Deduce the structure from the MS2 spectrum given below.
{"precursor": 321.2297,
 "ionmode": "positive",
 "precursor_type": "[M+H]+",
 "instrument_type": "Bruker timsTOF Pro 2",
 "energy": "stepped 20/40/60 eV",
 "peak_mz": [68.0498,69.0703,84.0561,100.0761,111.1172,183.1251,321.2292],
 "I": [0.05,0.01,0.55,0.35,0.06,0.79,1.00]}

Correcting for [M+H]+, the parent compound comes out at 321.2297 - 1.0073 = 320.2224 Da.
Accurate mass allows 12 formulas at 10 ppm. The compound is C17H28N4O2 (+3.7 ppm, 6 rings plus double bonds).
Can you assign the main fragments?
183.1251 C8H15N4O+, loss of C9H14O
111.1172 C8H15+, loss of C9H14N4O2
100.0761 C5H10NO+, loss of C12H19N3O
84.0561 C3H6N3+, loss of C14H23NO2
68.0498 C4H6N+, loss of C13H23N3O2
Verdict: COC1CC(c2nncn2C)N(C(=O)C2CCC(C)(C)CC2)C1 (formula C17H28N4O2).
